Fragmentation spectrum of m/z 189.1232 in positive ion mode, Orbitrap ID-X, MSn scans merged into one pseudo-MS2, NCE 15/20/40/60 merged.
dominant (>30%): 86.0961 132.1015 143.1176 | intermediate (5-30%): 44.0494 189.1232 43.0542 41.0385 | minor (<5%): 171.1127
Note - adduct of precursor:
[M+H]+
Give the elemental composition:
C8H16N2O3
Assigned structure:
CC(C)CC(NC(=O)CN)C(=O)O
Compound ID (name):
Glycyl-L-leucine
